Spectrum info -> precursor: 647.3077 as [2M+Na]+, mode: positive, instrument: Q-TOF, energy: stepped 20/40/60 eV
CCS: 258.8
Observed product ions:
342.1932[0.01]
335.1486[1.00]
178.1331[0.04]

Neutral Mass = 312.1586
Formula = C17H20N4O2
Fragments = 335.1486 C17H20N4NaO2+
Smiles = Cc1ccn2c(=O)c(C(=O)N3C4CCNCC3CC4)cnc2c1
